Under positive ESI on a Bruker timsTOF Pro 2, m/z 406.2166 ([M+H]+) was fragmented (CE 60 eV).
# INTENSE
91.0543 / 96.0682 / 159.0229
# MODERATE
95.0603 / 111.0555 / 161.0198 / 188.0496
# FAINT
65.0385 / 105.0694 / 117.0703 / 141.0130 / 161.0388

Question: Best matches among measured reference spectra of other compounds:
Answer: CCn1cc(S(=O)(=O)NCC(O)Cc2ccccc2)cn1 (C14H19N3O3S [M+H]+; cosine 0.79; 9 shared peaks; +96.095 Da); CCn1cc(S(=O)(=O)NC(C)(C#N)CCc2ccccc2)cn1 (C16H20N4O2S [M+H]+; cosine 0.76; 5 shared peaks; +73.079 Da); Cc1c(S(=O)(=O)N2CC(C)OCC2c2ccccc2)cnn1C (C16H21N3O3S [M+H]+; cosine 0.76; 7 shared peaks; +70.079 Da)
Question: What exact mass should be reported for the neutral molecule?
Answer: 405.2086
Question: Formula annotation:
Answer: C21H31N3O3S
Question: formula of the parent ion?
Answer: C21H32N3O3S+
Question: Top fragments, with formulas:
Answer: 96.0682 C5H8N2+; 95.0603 C5H7N2+; 91.0543 C7H7+
Question: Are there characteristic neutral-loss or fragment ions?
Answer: 91.0543 = benzyl/tropylium
Question: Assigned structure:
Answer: Cc1nn(C(C)(C)C)c(C)c1S(=O)(=O)N1CC(OCCCc2ccccc2)C1
